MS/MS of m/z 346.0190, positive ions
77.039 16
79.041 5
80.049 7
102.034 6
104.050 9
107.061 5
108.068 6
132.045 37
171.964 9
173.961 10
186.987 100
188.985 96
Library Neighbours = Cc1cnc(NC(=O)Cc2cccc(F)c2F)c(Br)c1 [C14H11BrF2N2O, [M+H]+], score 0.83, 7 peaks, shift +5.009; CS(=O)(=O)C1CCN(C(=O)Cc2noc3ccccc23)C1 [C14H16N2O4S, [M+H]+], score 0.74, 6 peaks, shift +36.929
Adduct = [M+H]+
Formula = C15H12BrN3O2
Fragments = 186.987 C6H8BrN2+; 132.045 C8H6NO+; 77.039 C6H5+
Smiles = CN(C(=O)Cc1noc2ccccc12)c1ncccc1Br
Instrument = Bruker timsTOF Pro 2
Collision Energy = stepped 20/40/60 eV
Ccs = 165.6
